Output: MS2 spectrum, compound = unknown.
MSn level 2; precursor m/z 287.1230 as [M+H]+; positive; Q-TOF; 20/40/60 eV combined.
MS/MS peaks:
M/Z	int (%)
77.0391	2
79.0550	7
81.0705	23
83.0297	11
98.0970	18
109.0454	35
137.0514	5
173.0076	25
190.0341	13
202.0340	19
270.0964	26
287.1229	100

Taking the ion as [M+H]+, the neutral mass is 287.1230 - 1.0073 = 286.1157 Da.
Formula: C13H19FN2O2S, +2.1 ppm, RDBE 5 (one of 31 candidates at 10 ppm).
Assigned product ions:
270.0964 C13H17FNO2S+, loss of ammonia (H3N)
202.0340 C8H9FNO2S+, loss of C5H11N
173.0076 C7H6FO2S+, loss of C6H14N2
109.0454 C7H6F+, loss of C6H14N2O2S; fluorobenzyl
81.0705 C6H9+, loss of C7H11FN2O2S
Structural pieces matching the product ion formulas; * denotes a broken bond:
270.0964 *CC1CCCC1NS(=O)(=O)c1cc(C)ccc1F
202.0340 *C(*)NS(=O)(=O)c1cc(C)ccc1F
173.0076 *S(=O)(=O)c1cc(C)ccc1F
109.0454 *c1cc(C)ccc1F
The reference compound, Cc1ccc(F)c(S(=O)(=O)NC2CCCC2CN)c1, has the formula C13H19FN2O2S.
